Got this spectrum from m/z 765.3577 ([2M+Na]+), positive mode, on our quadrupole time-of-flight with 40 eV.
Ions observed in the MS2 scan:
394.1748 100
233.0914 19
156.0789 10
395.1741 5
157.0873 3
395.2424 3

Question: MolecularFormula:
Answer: C20H25N3O4
Question: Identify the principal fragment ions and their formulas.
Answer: 394.1748 C20H25N3NaO4+; 233.0914 C12H13N2O3+; 156.0789 C9H11NNa+
Question: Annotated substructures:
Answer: carboxylic acid, amide, benzene ring, pyrazole
Question: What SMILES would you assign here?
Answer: Cc1c(C(=O)N(Cc2ccccc2)C(C)C(=O)O)cnn1C1CCOCC1
Question: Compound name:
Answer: 2-{N-benzyl-1-[5-methyl-1-(oxan-4-yl)-1H-pyrazol-4-yl]formamido}propanoic acid
